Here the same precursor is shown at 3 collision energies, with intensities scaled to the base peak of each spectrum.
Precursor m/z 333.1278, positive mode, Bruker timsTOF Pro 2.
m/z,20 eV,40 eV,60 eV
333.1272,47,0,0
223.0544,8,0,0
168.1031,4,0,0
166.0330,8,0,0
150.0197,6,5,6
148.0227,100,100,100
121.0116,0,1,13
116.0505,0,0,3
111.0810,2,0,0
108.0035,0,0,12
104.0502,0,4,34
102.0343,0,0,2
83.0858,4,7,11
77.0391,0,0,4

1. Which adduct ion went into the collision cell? [M+H]+
2. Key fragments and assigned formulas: 148.0227 C8H6NS+, 83.0858 C6H11+
3. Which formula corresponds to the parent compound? C17H20N2O3S
4. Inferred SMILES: O=C(CNC(=O)C1CCCCC1)OCc1nc2ccccc2s1
5. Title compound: (1,3-benzothiazol-2-yl)methyl 2-(cyclohexylformamido)acetate
